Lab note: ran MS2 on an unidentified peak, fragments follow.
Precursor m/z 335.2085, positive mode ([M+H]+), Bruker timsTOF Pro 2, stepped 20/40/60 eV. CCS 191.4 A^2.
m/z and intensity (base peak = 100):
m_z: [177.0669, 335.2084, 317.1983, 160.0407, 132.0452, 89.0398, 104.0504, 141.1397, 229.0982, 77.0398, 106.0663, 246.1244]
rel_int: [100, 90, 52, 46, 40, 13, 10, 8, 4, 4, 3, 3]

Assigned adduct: [M+H]+. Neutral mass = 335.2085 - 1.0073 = 334.2012 Da.
How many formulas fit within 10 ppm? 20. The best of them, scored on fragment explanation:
C10H26N10OS +0.1 ppm, 76%
C17H26N4O3 +2.2 ppm, 99%
C12H27ClN8O +4.8 ppm, 74%
Top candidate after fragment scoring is C17H26N4O3 at +2.2 ppm with RDBE 7.
Observed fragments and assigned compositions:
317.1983 C17H25N4O2+, loss of water (H2O)
177.0669 C9H9N2O2+, loss of C8H18N2O
160.0407 C9H6NO2+, loss of C8H21N3O
141.1397 C8H17N2+, loss of C9H10N2O3
132.0452 C8H6NO+, loss of C9H21N3O2
104.0504 C7H6N+, loss of C10H21N3O3
89.0398 C7H5+, loss of C10H22N4O3
Pieces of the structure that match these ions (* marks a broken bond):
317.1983 *C(C)(C)CN1CCN(C(=O)c2ccc(CNC(N)=O)cc2)CC1
177.0669 *C(=O)c1ccc(CNC(N)=O)cc1
160.0407 *C(=O)NCc1ccc(C(*)=O)cc1
141.1397 *N1CCN(CC(*)(C)C)CC1
Confirmed: CC(C)(O)CN1CCN(C(=O)c2ccc(CNC(N)=O)cc2)CC1 (C17H26N4O3).
